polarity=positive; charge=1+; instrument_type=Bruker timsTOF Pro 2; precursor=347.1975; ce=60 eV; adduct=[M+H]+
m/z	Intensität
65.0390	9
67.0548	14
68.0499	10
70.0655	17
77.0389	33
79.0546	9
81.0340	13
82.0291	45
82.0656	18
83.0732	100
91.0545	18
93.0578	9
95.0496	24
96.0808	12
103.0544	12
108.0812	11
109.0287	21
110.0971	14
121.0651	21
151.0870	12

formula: C19H26N2O4
smiles: CCOc1ccc(OCC(O)CN2CCCC2c2cc(C)no2)cc1
